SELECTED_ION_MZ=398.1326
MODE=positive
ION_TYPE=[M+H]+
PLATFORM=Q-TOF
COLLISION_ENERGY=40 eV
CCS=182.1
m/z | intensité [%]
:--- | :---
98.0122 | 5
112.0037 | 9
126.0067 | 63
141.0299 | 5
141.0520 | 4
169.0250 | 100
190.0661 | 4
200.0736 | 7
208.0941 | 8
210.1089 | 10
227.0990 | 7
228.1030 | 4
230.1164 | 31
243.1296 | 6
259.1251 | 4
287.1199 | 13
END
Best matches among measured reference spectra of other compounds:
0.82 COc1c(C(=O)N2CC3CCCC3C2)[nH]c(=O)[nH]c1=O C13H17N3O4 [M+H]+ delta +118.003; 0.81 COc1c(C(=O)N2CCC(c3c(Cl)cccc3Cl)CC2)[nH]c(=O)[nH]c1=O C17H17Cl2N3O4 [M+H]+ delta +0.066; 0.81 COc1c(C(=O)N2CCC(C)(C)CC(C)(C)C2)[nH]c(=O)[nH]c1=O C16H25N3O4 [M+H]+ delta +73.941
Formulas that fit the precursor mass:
C18H18F3N3O4 (+1.0 ppm), C25H20NO2P (+5.4 ppm), C27H15N3O (+9.6 ppm); 148 CHNOPSFCl formulas within 10 ppm
Empirical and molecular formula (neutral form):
C18H18F3N3O4
Determine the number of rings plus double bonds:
10
Elucidated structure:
C1CCC(c2cccc(C(F)(F)F)c2)CN1C(=O)c1[nH]c(=O)[nH]c(=O)c1OC
